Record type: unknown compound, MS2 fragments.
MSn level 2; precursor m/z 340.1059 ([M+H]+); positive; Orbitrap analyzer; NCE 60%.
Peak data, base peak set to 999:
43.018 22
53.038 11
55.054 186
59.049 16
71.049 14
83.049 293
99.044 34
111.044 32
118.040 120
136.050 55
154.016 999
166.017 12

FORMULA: C15H18ClN3O4
GROUPS: alcohol, pyrimidine, aryl chloride
SMILES: CC1(C)OC2C(n3ccc4c(Cl)ncnc43)OC(CO)C2(C)O1
